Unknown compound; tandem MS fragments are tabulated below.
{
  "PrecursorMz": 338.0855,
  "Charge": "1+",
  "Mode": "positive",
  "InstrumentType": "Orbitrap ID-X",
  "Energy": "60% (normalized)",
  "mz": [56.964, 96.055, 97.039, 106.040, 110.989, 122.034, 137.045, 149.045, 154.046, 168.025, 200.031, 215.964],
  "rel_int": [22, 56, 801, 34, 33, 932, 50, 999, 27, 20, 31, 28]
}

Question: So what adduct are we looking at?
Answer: [M+H]+
Question: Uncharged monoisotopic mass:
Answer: 337.0787
Question: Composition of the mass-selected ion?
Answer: C14H11F3N5O2+
Question: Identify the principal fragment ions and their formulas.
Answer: 149.045 C6H5N4O+, 137.045 C5H5N4O+
Question: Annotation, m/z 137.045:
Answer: C5H5N4O+
Question: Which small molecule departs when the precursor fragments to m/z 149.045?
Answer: C8H6F3NO
Question: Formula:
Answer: C14H10F3N5O2
Question: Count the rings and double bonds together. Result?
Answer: 11
Question: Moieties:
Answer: amide; benzene ring; pyrimidine; trifluoromethyl
Question: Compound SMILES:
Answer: O=C(Cn1nc2ncccn2c1=O)Nc1ccccc1C(F)(F)F
